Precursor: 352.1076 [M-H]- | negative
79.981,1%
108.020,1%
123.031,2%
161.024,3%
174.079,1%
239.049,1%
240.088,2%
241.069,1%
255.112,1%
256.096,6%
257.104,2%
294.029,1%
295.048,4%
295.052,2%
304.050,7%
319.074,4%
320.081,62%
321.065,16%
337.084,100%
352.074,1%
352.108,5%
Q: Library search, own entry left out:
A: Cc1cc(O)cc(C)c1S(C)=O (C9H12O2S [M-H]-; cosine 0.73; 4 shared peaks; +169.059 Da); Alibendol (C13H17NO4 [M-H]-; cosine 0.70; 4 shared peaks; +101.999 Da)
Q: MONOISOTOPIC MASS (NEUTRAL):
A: 353.1158
Q: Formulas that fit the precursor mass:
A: C9H20ClN9O2S (-0.1 ppm), C10H23F3N3O3PS (-0.3 ppm), C14H19N5O4S (-2.5 ppm), C13H22F2N3O2PS (+2.9 ppm), C14H25ClFN3S2 (-3.9 ppm); 41 CHNOPSFCl formulas within 5 ppm
Q: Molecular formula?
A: C14H19N5O4S
Q: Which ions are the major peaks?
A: 337.084 C13H15N5O4S-, 321.065 C13H13N4O4S-, 320.081 C13H14N5O3S-, 319.074 C13H13N5O3S-, 304.050 C12H10N5O3S-, 256.096 C13H12N4O2-
Q: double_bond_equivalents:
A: 8
Q: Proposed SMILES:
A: COc1cc(C(C)C)c(Oc2cnc(N)nc2N)cc1S(N)(=O)=O
Q: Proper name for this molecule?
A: Gefapixant
Q: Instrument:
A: Orbitrap ID-X
Q: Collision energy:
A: 30% (normalized)
